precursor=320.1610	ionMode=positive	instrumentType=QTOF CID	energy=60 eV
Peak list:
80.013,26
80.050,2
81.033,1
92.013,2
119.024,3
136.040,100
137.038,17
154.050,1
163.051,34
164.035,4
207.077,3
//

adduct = [M+H]+
precursor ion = C16H22N3O4+
fragments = 207.077 C10H11N2O3+; 164.035 C8H6NO3+; 163.051 C8H7N2O2+; 136.040 C7H6NO2+; 119.024 C6H3N2O+; 80.013 C4H2NO+
formula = C16H21N3O4
smiles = N1(C(=O)c2ccc3c(n2)OCCO3)CCNC(=O)C1CC(C)C
